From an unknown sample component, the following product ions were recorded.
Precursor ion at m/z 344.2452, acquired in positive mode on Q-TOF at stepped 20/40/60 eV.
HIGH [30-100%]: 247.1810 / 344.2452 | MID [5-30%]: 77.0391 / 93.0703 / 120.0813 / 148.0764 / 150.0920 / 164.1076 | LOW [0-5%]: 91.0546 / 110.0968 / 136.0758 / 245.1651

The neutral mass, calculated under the [M+H]+ assumption, is 344.2452 - 1.0073 = 343.2379 Da.
Considering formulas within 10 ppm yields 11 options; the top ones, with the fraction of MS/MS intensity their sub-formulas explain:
C16H30FN5O2 -1.3 ppm, 47%
C19H29N5O +2.1 ppm, 100%
C17H34N3O2P -2.7 ppm, 47%
C16H33N5OS -7.7 ppm, 47%
C19H34FNOS +9.9 ppm, 47%
The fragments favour C19H29N5O (+2.1 ppm; RDBE 8).
Fragment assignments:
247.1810 C15H23N2O+, loss of C4H7N3
164.1076 C10H14NO+, loss of C9H16N4
150.0920 C9H12NO+, loss of C10H18N4
148.0764 C9H10NO+, loss of C10H20N4
120.0813 C8H10N+, loss of C11H20N4O
93.0703 C7H9+, loss of C12H21N5O
77.0391 C6H5+, loss of C13H25N5O
Possible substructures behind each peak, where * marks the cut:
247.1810 *CC1CCCCN1Cc1ncc(C)c(OC)c1C
150.0920 *Cc1ncc(C)c(OC)c1C
148.0764 *Cc1ncc(C)c(OC)c1C
120.0813 *Cc1ncc(C)c(*)c1C
Output: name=2-({2-[(3,5-dimethyl-1H-1,2,4-triazol-1-yl)methyl]piperidin-1-yl}methyl)-4-methoxy-3,5-dimethylpyridine; formula=C19H29N5O; smiles=COc1c(C)cnc(CN2CCCCC2Cn2nc(C)nc2C)c1C
